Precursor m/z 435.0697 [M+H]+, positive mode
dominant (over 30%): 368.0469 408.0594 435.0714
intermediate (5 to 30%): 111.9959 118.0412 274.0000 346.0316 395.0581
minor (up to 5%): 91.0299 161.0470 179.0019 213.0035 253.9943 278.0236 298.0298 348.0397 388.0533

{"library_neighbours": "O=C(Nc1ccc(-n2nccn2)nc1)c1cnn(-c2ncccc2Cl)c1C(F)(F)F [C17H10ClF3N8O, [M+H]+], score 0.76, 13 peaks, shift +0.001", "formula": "C17H10ClF3N8O", "smiles": "O=C(Nc1ccc(-n2cncn2)nc1)c1cnn(-c2ncccc2Cl)c1C(F)(F)F", "instrument": "Bruker timsTOF Pro 2", "collision_energy": "stepped 20/40/60 eV", "ccs": "204.5"}
